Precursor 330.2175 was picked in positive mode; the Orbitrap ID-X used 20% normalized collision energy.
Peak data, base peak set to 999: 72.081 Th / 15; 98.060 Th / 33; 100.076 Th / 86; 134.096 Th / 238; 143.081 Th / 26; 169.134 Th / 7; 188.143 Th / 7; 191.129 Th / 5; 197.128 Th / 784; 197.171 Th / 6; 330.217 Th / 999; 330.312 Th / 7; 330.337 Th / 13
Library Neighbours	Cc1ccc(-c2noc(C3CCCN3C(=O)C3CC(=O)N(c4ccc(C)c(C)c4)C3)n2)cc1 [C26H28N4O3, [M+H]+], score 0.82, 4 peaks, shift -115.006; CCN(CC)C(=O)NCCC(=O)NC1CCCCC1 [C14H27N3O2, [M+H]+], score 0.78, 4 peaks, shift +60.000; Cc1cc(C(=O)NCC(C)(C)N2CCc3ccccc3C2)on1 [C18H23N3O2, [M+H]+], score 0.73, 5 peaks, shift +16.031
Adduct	[M+H]+
Formula	C19H27N3O2
Fragments	197.128 C10H17N2O2+, 134.096 C9H12N+, 100.076 C5H10NO+
Smiles	c1ccc2c(c1)CCN(C(CC)CNC(=O)C1CCCC(=O)N1)C2
